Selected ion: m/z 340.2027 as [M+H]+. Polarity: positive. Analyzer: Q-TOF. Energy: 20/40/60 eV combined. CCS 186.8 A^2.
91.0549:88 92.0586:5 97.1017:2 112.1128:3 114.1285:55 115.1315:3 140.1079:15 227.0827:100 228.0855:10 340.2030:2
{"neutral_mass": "339.1947", "candidate_formulas": "C20H25N3O2 (+2.2 ppm), C12H30ClN7S (-5.2 ppm), C18H24F3N3 (+9.4 ppm); 29 CHNOPSFCl formulas within 10 ppm", "formula": "C20H25N3O2", "fragments": "227.0827 C13H11N2O2+, 140.1079 C8H14NO+, 114.1285 C7H16N+, 91.0549 C7H7+", "smiles": "CCC1CCCCN1C(=O)Nc1cccn(Cc2ccccc2)c1=O", "name": "N-(1-benzyl-2-oxo-1,2-dihydropyridin-3-yl)-2-ethylpiperidine-1-carboxamide"}
